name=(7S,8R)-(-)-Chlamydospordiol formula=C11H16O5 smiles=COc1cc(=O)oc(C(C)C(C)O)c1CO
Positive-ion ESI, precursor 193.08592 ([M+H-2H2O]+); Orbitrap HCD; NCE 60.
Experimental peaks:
peak 41.03849 / 51 <C3H5+>; peak 69.06957 / 79; peak 79.05393 / 100; peak 91.05393 / 49; peak 95.04896 / 51 <C6H7O+>; peak 103.05391 / 32; peak 105.06965 / 55
